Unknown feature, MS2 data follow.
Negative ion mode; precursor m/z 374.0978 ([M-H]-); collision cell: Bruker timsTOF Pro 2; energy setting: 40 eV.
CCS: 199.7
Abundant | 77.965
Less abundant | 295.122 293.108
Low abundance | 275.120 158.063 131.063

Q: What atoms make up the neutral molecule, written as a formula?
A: C18H18FN3O3S
Q: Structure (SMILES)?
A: NS(=O)(=O)N1CCc2ccc(NC(=O)C3CC3c3ccccc3F)cc21
